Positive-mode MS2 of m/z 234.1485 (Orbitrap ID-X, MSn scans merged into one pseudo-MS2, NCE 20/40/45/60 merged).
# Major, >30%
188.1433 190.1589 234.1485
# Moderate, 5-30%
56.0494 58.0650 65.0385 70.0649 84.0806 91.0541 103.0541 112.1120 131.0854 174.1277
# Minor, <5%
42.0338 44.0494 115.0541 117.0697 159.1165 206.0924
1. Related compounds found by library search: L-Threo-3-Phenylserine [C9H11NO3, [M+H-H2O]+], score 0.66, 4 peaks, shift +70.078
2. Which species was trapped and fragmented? [M+H]+
3. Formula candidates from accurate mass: C14H19NO2 (-1.5 ppm), C9H20ClN5 (+2.1 ppm), C7H19N7S (-4.5 ppm)
4. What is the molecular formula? C14H19NO2
5. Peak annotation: 190.1589 C13H20N+; 188.1433 C13H18N+; 174.1277 C12H16N+; 131.0854 C10H11+; 112.1120 C7H14N+; 91.0541 C7H7+; 84.0806 C5H10N+; 58.0650 C3H8N+
6. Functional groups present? carboxylic acid; tertiary amine; benzene ring; piperidine
7. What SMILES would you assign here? CCN1CCC(C(=O)O)(c2ccccc2)CC1
